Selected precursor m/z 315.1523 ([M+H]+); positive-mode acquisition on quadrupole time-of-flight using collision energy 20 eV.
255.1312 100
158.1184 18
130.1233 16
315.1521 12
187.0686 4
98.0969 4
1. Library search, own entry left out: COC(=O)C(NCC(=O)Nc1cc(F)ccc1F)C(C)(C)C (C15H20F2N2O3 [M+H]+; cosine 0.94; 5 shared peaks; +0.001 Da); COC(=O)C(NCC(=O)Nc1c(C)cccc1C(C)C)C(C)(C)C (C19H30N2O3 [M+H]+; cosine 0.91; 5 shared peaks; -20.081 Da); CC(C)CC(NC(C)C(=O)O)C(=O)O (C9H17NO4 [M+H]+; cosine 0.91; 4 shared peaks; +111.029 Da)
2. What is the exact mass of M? 314.1442
3. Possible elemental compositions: C17H24ClFO2 (+0.4 ppm), C10H24ClFN6S (-1.7 ppm), C15H20F2N2O3 (+2.6 ppm), C21H18N2O (+9.9 ppm); 39 CHNOPSFCl formulas within 10 ppm
4. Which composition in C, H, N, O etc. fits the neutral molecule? C15H20F2N2O3
5. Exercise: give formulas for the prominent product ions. 255.1312 C13H17F2N2O+; 187.0686 C8H9F2N2O+; 158.1184 C8H16NO2+; 130.1233 C7H16NO+; 98.0969 C6H12N+
6. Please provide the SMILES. COC(=O)C(NCC(=O)Nc1ccc(F)cc1F)C(C)(C)C
